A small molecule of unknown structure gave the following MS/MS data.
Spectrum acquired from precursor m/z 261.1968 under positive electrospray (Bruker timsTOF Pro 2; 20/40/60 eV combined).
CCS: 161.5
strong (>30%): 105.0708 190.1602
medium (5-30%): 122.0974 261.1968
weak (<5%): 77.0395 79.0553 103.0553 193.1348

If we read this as [M+H]+, the neutral should be 261.1968 - 1.0073 = 260.1895 Da.
Exam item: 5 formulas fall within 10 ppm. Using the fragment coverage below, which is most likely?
C16H24N2O +2.5 ppm, 100%
C14H29O2P -3.8 ppm, 0%
C9H21FN8 +8.5 ppm, 67%
C16H24N2O accounts for the largest share of fragment intensity and is selected (+2.5 ppm, RDBE 6).
Which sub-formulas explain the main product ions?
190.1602 C13H20N+, loss of C3H5NO
122.0974 C8H12N+, loss of C8H13NO
105.0708 C8H9+, loss of C8H16N2O
103.0553 C8H7+, loss of C8H18N2O
79.0553 C6H7+, loss of C10H18N2O
77.0395 C6H5+, loss of C10H20N2O; phenyl
Fragment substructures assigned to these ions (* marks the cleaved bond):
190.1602 *N(CCc1ccccc1)C1CCCC1
122.0974 *N(*)CCc1ccccc1
105.0708 *CCc1ccccc1
103.0553 *CCc1ccccc1
Conclusion: (2R)-2-amino-N-cyclopentyl-N-(2-phenylethyl)propanamide, C16H24N2O, CC(N)C(=O)N(CCc1ccccc1)C1CCCC1.
